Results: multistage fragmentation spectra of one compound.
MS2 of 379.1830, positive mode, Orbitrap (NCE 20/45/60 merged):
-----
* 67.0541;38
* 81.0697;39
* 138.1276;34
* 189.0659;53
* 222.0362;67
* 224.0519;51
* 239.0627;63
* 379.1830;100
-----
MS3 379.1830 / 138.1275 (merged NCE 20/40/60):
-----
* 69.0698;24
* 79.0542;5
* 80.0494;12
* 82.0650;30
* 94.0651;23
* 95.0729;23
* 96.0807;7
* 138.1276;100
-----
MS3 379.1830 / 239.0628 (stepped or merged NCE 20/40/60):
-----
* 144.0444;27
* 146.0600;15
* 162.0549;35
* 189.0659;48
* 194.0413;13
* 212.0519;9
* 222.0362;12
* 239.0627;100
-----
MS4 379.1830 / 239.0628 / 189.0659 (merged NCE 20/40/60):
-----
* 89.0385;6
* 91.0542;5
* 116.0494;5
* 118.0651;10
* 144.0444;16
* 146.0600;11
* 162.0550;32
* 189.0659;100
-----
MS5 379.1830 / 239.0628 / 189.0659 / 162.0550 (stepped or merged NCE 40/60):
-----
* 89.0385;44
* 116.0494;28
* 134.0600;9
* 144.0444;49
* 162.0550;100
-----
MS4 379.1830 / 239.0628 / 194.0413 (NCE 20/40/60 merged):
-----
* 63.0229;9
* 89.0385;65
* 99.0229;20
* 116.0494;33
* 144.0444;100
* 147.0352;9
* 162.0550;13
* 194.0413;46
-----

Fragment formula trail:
C20H25F2N2O3+, minus C11H9F2NO3 gives C9H16N+
C20H25F2N2O3+, minus C9H16O gives C11H9F2N2O2+, minus CF2 gives C10H9N2O2+, minus CHN gives C9H8NO2+
C20H25F2N2O3+, minus C9H16O gives C11H9F2N2O2+, minus CH3NO gives C10H6F2NO+
ADDUCT	[M+H]+
FORMULA	C20H24F2N2O3
SMILES	CC(C)(O)C1CCC(NC(=O)c2cnc3cc(OC(F)F)ccc3c2)CC1
NAME	HPGDS inhibitor 2
